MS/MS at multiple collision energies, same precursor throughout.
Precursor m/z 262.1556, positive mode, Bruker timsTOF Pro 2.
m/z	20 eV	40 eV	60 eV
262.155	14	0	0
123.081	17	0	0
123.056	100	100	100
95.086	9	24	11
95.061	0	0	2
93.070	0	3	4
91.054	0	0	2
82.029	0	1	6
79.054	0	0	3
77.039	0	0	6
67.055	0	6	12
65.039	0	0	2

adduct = [M+H-CH3OH]+
fragments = 123.081 C8H11O+, 123.056 C6H7N2O+, 95.086 C7H11+, 67.055 C5H7+
formula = C15H23N3O3
smiles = COC(=O)C1CCCCCC1NC(=O)c1cn(C)nc1C
